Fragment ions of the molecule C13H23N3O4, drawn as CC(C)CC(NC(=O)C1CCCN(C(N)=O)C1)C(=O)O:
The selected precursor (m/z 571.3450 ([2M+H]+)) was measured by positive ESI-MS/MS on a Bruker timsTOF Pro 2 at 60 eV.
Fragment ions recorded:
s (> 30 %): 155.0826 [C7H11N2O2+] / 223.1447 [C12H19N2O2+]
m (5–30 %): 84.0812 [C5H10N+] / 86.0970 [C5H12N+] / 167.0823 [C8H11N2O2+] / 241.1553 [C12H21N2O3+]
w (≤ 5 %): 112.0764 [C6H10NO+] / 127.0872 [C6H11N2O+] / 128.0710 [C6H10NO2+] / 138.0549 [C7H8NO2+] / 139.0869 [C7H11N2O+] / 156.0661 [C7H10NO3+] / 197.1677 / 240.1710 [C12H22N3O2+] / 251.1396 [C13H19N2O3+]
CCS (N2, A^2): 228.0
